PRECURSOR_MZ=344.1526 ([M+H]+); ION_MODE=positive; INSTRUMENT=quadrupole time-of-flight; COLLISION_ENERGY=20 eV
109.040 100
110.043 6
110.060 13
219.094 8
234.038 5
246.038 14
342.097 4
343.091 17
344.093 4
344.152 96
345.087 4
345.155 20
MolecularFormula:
C17H18FN5O2
For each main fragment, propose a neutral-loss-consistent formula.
219.094 C12H12FN2O+; 110.060 C6H8NO+; 109.040 C5H5N2O+
Any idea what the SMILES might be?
Cn1cc(C(=O)NC2CCN(c3nc4c(F)cccc4o3)CC2)cn1
